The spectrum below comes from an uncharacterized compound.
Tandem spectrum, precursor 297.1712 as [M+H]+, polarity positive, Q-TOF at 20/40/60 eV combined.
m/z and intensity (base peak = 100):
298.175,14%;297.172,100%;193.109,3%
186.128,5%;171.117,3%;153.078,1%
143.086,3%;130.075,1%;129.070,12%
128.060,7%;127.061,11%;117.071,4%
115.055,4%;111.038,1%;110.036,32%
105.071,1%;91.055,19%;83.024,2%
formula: C17H20N4O
smiles: Cn1cnc(C(=O)N2C3CCC2CC(c2ccccc2)C3)n1
